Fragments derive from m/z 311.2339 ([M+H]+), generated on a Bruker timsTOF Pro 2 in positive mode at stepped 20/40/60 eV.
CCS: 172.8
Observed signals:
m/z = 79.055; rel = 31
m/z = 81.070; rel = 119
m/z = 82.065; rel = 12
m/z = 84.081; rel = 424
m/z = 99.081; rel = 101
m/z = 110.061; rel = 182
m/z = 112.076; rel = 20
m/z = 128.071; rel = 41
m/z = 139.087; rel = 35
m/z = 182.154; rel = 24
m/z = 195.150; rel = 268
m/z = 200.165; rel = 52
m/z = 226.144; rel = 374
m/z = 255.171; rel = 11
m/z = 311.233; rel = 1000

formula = C17H30N2O3
groups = urea, piperidine
smiles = C1CN(C(=O)NCCC2CC2)CCC1OCC1CCCCO1
